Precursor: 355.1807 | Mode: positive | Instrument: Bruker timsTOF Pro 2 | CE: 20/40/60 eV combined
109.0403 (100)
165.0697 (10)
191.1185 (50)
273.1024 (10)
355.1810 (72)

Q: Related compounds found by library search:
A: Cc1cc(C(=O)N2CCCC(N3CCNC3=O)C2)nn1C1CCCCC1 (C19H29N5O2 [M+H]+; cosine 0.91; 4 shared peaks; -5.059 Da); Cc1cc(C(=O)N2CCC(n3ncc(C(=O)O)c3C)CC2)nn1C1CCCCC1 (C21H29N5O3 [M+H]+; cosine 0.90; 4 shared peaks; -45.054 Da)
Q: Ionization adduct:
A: [M+H]+
Q: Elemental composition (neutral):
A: C16H26N4O3S
Q: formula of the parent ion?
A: C16H27N4O3S+
Q: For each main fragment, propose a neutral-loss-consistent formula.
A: 273.1024 C10H17N4O3S+, 191.1185 C11H15N2O+, 109.0403 C5H5N2O+
Q: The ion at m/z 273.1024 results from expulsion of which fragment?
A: C6H10
Q: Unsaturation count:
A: 6
Q: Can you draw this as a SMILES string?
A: Cc1cc(C(=O)N2CCC(NS(C)(=O)=O)C2)nn1C1CCCCC1
